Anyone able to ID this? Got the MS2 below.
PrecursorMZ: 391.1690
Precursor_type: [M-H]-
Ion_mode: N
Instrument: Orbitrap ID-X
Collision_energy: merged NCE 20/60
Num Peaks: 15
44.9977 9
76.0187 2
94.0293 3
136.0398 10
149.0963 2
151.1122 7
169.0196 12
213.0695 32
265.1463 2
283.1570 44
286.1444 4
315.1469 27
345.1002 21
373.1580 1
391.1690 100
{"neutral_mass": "392.1770", "formula": "C20H28N2O4S", "rdbe": "8", "smiles": "Cc1ccc(S(=O)(=O)N(C)C)cc1NC(=O)C12CCC(C)(C(=O)C1)C2(C)C", "name": "N-{5-[(dimethylamino)sulfonyl]-2-methylphenyl}-4,7,7-trimethyl-3-oxobicyclo[2.2.1]heptane-1-carboxamide"}
